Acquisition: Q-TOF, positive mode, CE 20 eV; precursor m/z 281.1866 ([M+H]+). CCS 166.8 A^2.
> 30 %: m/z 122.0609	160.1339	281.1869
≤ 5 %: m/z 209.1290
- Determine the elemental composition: C15H24N2O3
- SMILES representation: COCC1CN(Cc2nc(C)ccc2O)CC(C)(C)O1
